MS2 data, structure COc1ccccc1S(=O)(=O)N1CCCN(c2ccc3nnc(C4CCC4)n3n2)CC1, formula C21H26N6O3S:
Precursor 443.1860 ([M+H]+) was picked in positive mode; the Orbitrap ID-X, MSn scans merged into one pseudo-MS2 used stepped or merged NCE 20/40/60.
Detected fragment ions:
1) 443.1855 1000
2) 415.1544 271
3) 147.0664 185
4) 243.1354 175
5) 216.1245 143
6) 175.0979 83
7) 188.0931 56
8) 176.0931 53
9) 202.1088 52
10) 271.1669 44
11) 161.0821 41
12) 69.0572 37
